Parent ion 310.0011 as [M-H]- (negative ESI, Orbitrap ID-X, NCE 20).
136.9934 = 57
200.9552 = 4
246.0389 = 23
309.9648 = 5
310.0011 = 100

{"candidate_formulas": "C8H3ClFN9O2 (+0.5 ppm), C13H10FNO3S2 (-0.8 ppm), C7H9F4NO6S (-0.9 ppm), C7H13Cl2F2N3O2S (+3.3 ppm), C13H8ClF2N3S (-3.8 ppm); 36 CHNOPSFCl formulas within 5 ppm", "formula": "C13H10FNO3S2", "neutral_losses": "O2S (sulfur dioxide) to 246.0389", "smiles": "O=C1CS(=O)(=O)N(Cc2cccc(F)c2)c2ccsc21"}
